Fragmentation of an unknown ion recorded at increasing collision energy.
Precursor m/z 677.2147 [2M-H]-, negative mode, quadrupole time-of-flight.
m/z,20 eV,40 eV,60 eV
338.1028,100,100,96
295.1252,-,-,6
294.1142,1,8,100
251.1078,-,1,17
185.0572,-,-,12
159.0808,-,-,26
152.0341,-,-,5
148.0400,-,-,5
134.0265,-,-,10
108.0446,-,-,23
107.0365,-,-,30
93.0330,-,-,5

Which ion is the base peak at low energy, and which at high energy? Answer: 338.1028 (C19H16NO5-) and 294.1142 (C18H16NO3-), respectively.
Question: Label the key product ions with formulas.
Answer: 338.1028 C19H16NO5-, 294.1142 C18H16NO3-, 159.0808 C11H11O-, 108.0446 C6H6NO-
Question: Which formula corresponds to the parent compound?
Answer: C19H17NO5
Question: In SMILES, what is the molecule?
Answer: O=C(O)c1cc(NC(=O)C2CC23CCOc2ccccc23)ccc1O
